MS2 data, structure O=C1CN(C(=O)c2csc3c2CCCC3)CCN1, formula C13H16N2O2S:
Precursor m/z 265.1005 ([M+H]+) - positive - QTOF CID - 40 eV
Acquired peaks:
HIGH, over 30%: 165.037 [C9H9OS+]
MID, 5 to 30%: 99.056 [C4H7N2O+]	103.054	137.042 [C8H9S+]	167.034	208.079 [C11H14NOS+]
LOW, up to 5%: 97.011 [C5H5S+]	135.027 [C8H7S+]	153.019
